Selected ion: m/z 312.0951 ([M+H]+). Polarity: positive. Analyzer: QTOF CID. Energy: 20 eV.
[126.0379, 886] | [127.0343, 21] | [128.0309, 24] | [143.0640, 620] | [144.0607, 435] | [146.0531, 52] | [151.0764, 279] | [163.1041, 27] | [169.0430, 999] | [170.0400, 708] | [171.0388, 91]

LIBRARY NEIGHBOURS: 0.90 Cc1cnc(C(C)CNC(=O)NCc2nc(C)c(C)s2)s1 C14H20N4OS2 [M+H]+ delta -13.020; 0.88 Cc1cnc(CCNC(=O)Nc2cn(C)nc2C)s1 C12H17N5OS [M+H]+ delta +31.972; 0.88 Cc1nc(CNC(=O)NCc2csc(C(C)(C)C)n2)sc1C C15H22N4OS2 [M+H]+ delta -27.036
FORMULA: C12H17N5OS2
PRECURSOR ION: C12H18N5OS2+
SMILES: CCCc1nnc(NC(=O)NCc2nc(C)c(C)s2)s1
